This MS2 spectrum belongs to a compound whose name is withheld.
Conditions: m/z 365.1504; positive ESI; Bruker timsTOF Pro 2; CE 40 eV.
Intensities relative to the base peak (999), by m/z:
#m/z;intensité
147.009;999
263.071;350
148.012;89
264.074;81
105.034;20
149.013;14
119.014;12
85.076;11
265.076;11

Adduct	[M+H]+
Neutral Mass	364.1423
Precursor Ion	C21H21N2O4+
Fragments	263.071 C17H11O3+
Formula	C21H20N2O4
Smiles	Cc1c(-c2ccccc2)oc2c(C(=O)NCCCC(N)=O)cccc2c1=O
